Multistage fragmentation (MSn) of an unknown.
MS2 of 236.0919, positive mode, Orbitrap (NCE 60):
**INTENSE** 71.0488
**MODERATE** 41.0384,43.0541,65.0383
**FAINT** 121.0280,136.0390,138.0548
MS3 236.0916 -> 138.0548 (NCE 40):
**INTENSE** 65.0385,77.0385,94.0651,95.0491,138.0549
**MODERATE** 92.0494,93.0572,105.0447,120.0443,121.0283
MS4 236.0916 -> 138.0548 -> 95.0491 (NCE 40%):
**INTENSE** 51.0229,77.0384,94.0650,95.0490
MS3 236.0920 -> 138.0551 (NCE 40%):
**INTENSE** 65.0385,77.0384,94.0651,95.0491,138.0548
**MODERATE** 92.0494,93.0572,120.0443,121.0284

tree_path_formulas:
C12H14NO4+ -(C5H6O2)-> C7H8NO2+ -(CHNO)-> C6H7O+
Q: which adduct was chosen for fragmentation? [M+H]+. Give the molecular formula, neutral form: C12H13NO4. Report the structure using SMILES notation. O=C(O)c1cccc(NC(=O)C2CCCO2)c1.
